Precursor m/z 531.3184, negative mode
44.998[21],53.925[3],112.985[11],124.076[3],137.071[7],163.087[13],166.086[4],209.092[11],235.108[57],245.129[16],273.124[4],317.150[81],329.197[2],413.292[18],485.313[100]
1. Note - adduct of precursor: [M+HCOO]-
2. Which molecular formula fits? C27H42N4O4
3. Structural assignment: CCOC(=O)c1c(C)[nH]c(C(=O)N2CCC(CC(=O)N3CCN(C4CCCCC4)CC3)CC2)c1C
4. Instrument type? Orbitrap ID-X, MSn scans merged into one pseudo-MS2
5. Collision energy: NCE 15/20/40/60 merged
